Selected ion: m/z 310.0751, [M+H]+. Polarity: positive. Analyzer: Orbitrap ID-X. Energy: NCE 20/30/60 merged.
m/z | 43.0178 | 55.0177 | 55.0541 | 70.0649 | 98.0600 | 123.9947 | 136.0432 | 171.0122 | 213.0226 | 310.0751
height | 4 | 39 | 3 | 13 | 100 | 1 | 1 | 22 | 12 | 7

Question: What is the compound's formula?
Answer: C14H13ClFN3O2
Question: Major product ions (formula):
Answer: 213.0226 C9H7ClFN2O+, 171.0122 C7H5ClFN2+, 98.0600 C5H8NO+, 70.0649 C4H8N+, 55.0177 C3H3O+
Question: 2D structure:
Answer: O=C1CCCC(Cc2nc(-c3ccc(Cl)cc3F)no2)N1
